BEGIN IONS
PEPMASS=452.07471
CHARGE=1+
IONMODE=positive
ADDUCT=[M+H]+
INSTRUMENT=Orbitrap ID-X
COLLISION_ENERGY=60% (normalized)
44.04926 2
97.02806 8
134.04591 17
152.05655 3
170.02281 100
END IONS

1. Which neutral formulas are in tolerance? C17H12F3N7O3S (0.0 ppm), C13H18ClN7O7S (-0.6 ppm), C10H15ClF4N9O3P (+3.2 ppm), C21H10N9O2P (-4.6 ppm), C11H17ClF3N7O5S (+4.8 ppm); 167 CHNOPSFCl formulas within 5 ppm
2. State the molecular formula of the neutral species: C13H18ClN7O7S
3. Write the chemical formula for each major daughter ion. 170.02281 C5H5ClN5+; 134.04591 C5H4N5+; 97.02806 C5H5O2+
4. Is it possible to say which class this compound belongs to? Nucleosides, nucleotides, and analogues > Purine nucleosides
5. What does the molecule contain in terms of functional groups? amide; alcohol; primary amine; sulfonamide; imidazole; pyrimidine; aryl chloride
6. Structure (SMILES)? CC(N)C(=O)NS(=O)(=O)OCC1OC(n2cnc3c(N)nc(Cl)nc32)C(O)C1O
7. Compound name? Ascamycin
